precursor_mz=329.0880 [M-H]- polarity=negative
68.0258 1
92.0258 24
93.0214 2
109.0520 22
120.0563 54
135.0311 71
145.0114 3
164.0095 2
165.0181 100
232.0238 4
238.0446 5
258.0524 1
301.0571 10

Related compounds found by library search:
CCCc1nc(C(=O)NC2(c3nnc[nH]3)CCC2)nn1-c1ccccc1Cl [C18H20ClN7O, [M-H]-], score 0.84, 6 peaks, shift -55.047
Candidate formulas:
C16H15FN4OS (+0.7 ppm), C10H15ClN8O3 (-0.9 ppm), C18H19ClN2S (-1.4 ppm), C21H12F2N2 (-4.8 ppm), C17H24Cl2S (-7.0 ppm); 74 CHNOPSFCl formulas within 10 ppm
Which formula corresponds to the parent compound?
C16H15FN4OS
Peak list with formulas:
165.0181 C9H6FS-, 135.0311 C5H3N4O-, 120.0563 C6H6N3-, 109.0520 C4H5N4-, 92.0258 C4H2N3-
Ring/double-bond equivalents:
11
Structure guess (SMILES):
Cc1c(C(=O)NC2(c3nnc[nH]3)CCC2)sc2cccc(F)c12
Instrument:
Bruker timsTOF Pro 2
CE:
40 eV
CCS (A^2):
175.8
